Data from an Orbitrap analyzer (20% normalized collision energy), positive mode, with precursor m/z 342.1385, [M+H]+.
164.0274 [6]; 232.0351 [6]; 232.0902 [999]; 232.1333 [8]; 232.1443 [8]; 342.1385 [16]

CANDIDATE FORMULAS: C17H19N5OS (+0.6 ppm), C13H22ClF2N3O3 (-1.6 ppm), C14H26ClFNO3P (-3.1 ppm), C12H19F4N5S (+4.4 ppm); 26 CHNOPSFCl formulas within 5 ppm
FORMULA: C17H19N5OS
PRECURSOR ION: C17H20N5OS+
FRAGMENTS: 232.0902 C12H14N3S+
SMILES: Cc1ccc(OCC2CCN(c3ncnc4sccc34)CC2)nn1
